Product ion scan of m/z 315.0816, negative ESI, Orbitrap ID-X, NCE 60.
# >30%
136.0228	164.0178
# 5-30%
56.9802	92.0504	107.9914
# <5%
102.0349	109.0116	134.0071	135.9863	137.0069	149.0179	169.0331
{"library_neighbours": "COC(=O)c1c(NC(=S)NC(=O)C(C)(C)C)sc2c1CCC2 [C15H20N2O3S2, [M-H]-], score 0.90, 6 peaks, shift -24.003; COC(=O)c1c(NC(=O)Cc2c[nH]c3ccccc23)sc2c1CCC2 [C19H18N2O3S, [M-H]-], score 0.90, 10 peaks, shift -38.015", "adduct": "[M-H]-", "candidate_formulas": "C12H19ClF2O5 (-0.1 ppm), C16H16N2O3S (+2.3 ppm), C15H21ClO3S (-3.5 ppm); 32 CHNOPSFCl formulas within 5 ppm", "formula": "C16H16N2O3S", "fragments": "164.0178 C8H6NOS-; 136.0228 C7H6NS-; 107.9914 C5H2NS-; 92.0504 C6H6N-", "smiles": "O(C)C(=O)c1c(NC(=O)Nc2ccccc2)sc2c1CCC2"}
